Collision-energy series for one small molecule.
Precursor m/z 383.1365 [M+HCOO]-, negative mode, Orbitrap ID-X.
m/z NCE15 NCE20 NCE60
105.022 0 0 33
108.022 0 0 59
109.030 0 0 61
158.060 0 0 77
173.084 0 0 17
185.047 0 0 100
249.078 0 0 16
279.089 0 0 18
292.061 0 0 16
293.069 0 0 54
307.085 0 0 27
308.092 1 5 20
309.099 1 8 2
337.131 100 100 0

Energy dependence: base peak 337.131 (C18H17N4O3-) at low CE -> 185.047 (C9H5N4O-) at high CE.
{"fragments": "337.131 C18H17N4O3-, 307.085 C16H11N4O3-, 293.069 C15H9N4O3-, 279.089 C15H11N4O2-, 249.078 C14H9N4O-, 185.047 C9H5N4O-", "formula": "C18H18N4O3", "smiles": "CCOc1ccc(C(=O)Nc2cccc(-c3ncn[nH]3)c2)cc1OC"}
